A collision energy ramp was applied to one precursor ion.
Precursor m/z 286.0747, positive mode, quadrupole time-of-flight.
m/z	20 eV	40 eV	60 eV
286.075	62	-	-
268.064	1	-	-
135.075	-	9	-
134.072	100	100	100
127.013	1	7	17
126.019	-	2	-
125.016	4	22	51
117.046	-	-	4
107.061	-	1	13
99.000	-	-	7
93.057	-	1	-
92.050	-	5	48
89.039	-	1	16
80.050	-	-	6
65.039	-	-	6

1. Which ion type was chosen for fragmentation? [M+H]+
2. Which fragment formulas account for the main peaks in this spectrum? 125.016 C7H6Cl+, 89.039 C7H5+
3. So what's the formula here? C15H12ClN3O
4. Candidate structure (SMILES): O=C(Cc1ccc(Cl)cc1)Nc1nc2ccccc2[nH]1
